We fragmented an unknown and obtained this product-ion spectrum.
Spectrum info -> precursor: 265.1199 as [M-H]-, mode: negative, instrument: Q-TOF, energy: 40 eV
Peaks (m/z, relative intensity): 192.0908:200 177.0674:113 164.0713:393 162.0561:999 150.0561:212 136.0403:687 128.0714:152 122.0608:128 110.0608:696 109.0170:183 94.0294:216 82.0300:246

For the [M-H]- case the neutral comes to 265.1199 + 1.0073 = 266.1272 Da.
Of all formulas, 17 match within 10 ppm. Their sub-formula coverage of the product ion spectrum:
C13H18N2O4 +2.0 ppm, 100%
C8H19ClN6O2 +5.2 ppm, 71%
C7H19N6O3P +5.8 ppm, 84%
C11H15FN6O -7.4 ppm, 96%
Best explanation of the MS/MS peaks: C13H18N2O4 (+2.0 ppm, RDBE 6).
Assign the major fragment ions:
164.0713 C9H10NO2-, loss of C4H7NO2
162.0561 C9H8NO2-, loss of C4H9NO2
150.0561 C8H8NO2-, loss of C5H9NO2
136.0403 C7H6NO2-, loss of C6H11NO2
110.0608 C6H8NO-, loss of C7H9NO3
94.0294 C5H4NO-, loss of C8H13NO3
82.0300 C4H4NO-, loss of C9H13NO3
Best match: c1(C)onc(CC)c1C(=O)N1CCC(C(=O)O)CC1 [C13H18N2O4]
